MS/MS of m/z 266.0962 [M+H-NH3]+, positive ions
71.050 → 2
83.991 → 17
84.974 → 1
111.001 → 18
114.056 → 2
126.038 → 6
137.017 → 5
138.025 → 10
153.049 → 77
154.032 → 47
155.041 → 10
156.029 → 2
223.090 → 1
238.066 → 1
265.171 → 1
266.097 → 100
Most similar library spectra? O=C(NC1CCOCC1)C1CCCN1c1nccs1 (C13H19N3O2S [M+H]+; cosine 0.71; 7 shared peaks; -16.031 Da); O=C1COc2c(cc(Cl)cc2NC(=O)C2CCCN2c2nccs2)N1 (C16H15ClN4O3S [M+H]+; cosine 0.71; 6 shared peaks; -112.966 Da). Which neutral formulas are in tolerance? C12H18N4O2S (+1.5 ppm), C10H23N2O3PS (-4.4 ppm), C7H19ClN8S (+4.5 ppm), C19H19Cl (-7.3 ppm); 24 CHNOPSFCl formulas within 10 ppm. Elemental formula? C12H18N4O2S. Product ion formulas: 154.032 C7H8NOS+; 153.049 C7H9N2S+; 138.025 C6H6N2S+; 111.001 C4H3N2S+; 83.991 C3H2NS+. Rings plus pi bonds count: 6. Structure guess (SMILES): CC(C)c1nc(C(=O)NC2CCN(C(N)=O)C2)cs1. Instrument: Bruker timsTOF Pro 2. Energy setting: stepped 20/40/60 eV. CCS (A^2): 159.1.
